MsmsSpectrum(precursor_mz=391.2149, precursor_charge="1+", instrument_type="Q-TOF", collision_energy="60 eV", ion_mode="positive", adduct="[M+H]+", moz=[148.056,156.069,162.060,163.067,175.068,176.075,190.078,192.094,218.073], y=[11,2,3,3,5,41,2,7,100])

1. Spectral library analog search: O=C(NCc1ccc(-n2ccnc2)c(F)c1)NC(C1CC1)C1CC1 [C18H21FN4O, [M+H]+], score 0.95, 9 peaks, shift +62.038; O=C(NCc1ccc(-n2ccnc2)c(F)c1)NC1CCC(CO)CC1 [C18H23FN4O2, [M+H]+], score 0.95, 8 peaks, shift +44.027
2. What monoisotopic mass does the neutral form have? 390.2067
3. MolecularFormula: C20H27FN4O3
4. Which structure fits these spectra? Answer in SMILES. CCOC1CC(O)(CNC(=O)NCc2ccc(-n3ccnc3)c(F)c2)C1(C)C
5. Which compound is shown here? 3-[(3-ethoxy-1-hydroxy-2,2-dimethylcyclobutyl)methyl]-1-{[3-fluoro-4-(1H-imidazol-1-yl)phenyl]methyl}urea
